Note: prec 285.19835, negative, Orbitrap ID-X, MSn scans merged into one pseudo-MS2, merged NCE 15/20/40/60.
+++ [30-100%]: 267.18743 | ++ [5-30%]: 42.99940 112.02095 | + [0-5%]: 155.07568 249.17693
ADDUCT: [M-H]-
FORMULA: C13H27BN2O4
GROUPS: carboxylic acid; primary amine; tertiary amine; piperidine
SMILES: NC(CCCCB(O)O)(CCN1CCCCC1)C(=O)O
NAME: Arginase inhibitor 1
